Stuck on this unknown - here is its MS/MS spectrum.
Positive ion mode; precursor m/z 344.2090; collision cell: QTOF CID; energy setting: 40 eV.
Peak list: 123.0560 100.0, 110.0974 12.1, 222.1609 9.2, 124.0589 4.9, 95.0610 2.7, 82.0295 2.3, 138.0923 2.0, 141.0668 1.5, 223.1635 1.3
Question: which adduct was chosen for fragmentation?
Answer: [M+H]+
Question: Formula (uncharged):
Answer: C18H25N5O2
Question: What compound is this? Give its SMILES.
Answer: Cc1nc(C(=O)N2CC3CCCC3(c3nc(C(C)C)no3)C2)c(C)[nH]1
